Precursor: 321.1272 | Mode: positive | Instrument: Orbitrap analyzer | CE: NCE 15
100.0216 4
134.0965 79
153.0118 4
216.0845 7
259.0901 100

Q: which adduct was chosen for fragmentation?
[M+H]+
Neutral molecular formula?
C16H20N2O3S
Structure, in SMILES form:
Cc1ccc(C(CNC(=O)Nc2cccs2)OCCO)cc1
